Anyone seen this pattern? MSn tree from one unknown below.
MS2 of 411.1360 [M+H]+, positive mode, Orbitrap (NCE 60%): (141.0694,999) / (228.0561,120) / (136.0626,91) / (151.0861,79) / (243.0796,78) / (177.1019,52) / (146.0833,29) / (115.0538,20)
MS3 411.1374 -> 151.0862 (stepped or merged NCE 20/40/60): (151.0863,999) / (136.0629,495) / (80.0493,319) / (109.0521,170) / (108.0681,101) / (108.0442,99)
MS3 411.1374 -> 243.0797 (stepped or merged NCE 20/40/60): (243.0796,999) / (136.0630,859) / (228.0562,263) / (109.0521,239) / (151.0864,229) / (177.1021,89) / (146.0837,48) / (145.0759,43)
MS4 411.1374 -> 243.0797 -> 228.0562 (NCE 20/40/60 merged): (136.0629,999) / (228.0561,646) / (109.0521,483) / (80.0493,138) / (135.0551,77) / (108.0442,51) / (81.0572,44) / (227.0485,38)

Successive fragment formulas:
C22H23N2O4S+ -(C14H12O3S)-> C8H11N2O+
C22H23N2O4S+ -(C12H8O)-> C10H15N2O3S+ -(CH3)-> C9H12N2O3S+
{"formula": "C22H22N2O4S", "smiles": "COc1ccc(N2CCCS2(=O)=O)cc1NC(=O)Cc1cccc2ccccc12"}
